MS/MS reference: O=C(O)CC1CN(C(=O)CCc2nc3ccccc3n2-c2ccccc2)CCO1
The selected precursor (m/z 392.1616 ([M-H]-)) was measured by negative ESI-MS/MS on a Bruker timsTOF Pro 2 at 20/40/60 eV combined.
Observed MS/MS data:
STRONG (over 30%) | 219.0923 [C15H11N2-],221.1080 [C15H13N2-],265.0980,392.1615 [C22H22N3O4-]
MEDIUM (5 to 30%) | 130.0538 [C8H6N2-],144.0662 [C6H10NO3-],145.0770 [C9H9N2-],206.0848,217.0767,247.0874 [C16H11N2O-],261.1384
WEAK (up to 5%) | 117.0352,117.0465 [C7H5N2-],193.0759 [C13H9N2-],231.0912 [C16H11N2-],348.1714 [C21H22N3O2-]
Collision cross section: 195.2
